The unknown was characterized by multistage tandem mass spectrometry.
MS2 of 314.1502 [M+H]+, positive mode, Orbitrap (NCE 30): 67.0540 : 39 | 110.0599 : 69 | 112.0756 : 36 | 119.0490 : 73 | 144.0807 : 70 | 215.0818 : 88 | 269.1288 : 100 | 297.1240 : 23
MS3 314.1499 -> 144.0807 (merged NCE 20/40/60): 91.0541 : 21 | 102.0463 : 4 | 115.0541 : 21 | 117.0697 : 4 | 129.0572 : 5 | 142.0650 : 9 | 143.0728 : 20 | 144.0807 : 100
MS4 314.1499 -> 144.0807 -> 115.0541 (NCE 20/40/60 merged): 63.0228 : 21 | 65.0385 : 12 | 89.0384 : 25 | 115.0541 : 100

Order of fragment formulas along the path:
C17H20N3O3+ -(C7H10N2O3)-> C10H10N+ -(CH3N)-> C9H7+
Which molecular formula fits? C17H19N3O3. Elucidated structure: Cc1ccc(-c2cc(C(=O)N3CCC(C(N)=O)CC3)no2)cc1.
